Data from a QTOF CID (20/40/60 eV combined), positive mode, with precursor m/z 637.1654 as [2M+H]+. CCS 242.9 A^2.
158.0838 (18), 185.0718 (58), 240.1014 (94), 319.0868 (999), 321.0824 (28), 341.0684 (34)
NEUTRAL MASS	318.0787
FORMULA	C14H14N4O3S
SMILES	O=S(C)(=O)Cc1noc(-c2cc(-c3ccc(C)cc3)n[nH]2)n1
NAME	3-(methanesulfonylmethyl)-5-[3-(4-methylphenyl)-1H-pyrazol-5-yl]-1,2,4-oxadiazole
